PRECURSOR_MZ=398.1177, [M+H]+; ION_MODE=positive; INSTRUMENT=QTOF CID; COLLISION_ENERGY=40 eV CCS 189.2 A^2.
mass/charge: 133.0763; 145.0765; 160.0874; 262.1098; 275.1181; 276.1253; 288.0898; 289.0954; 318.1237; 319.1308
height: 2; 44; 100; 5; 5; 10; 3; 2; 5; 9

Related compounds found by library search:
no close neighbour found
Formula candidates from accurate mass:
C12H27Cl2FN3O4P (+1.0 ppm), C16H26F2NO2PS2 (-1.6 ppm), C20H19N3O4S (+2.0 ppm); 164 CHNOPSFCl formulas within 10 ppm
MolecularFormula:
C20H19N3O4S
Output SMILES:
o1c(C(=O)NCc2nc3ccccc3n2C)c(CS(C)(=O)=O)c2ccccc12
